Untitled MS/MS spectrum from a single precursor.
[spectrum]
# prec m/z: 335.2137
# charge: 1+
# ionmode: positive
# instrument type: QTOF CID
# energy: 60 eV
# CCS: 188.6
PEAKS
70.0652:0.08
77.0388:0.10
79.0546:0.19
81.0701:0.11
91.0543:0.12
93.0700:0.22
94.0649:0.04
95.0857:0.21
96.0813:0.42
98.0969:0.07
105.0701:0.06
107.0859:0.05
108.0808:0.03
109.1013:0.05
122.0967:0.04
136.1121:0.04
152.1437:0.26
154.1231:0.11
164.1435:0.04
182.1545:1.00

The [M+H]+ assignment implies a neutral mass of 335.2137 - 1.0073 = 334.2064 Da.
22 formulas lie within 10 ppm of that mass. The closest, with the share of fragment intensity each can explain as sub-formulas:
C19H27FN2O2 +2.3 ppm, 100%
C19H30N2OS -4.4 ppm, 100%
C22H26N2O +5.7 ppm, 100%
C12H24F2N8O +6.9 ppm, 100%
Although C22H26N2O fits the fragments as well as C19H27FN2O2 does, the formula is C19H27FN2O2 (+2.3 ppm, RDBE 7).
Here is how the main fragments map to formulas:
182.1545 C11H20NO+, loss of C8H8FNO
152.1437 C10H18N+, loss of C9H10FNO2
96.0813 C6H10N+, loss of C13H18FNO2
95.0857 C7H11+, loss of C12H17FN2O2
93.0700 C7H9+, loss of C12H19FN2O2
91.0543 C7H7+, loss of C12H21FN2O2
79.0546 C6H7+, loss of C13H21FN2O2
Pretty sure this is O=C(CCN1CCC(C2CCOCC2)CC1)Nc1ccccc1F - formula checks out as C19H27FN2O2.
